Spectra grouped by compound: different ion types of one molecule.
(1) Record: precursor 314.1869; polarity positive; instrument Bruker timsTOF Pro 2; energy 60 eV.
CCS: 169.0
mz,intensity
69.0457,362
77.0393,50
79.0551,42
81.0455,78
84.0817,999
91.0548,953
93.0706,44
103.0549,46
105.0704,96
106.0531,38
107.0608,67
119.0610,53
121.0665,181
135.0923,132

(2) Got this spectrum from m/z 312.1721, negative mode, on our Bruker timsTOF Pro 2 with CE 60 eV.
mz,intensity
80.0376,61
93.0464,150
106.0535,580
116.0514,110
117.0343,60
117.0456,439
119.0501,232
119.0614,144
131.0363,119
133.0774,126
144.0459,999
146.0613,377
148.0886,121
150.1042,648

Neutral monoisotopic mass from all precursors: 313.1796 from 314.1869 as [M+H]+, 313.1794 from 312.1721 as [M-H]-.
Question: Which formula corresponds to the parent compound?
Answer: C18H23N3O2
Question: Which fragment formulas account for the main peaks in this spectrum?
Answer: from the [M-H]- precursor, 150.1042 C8H12N3-, 146.0613 C9H8NO-, 144.0459 C9H6NO-, 117.0456 C7H5N2-, 106.0535 C6H6N2-
Question: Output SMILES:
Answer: COc1ccccc1CCC(=O)N1CCCCC1c1ncc[nH]1
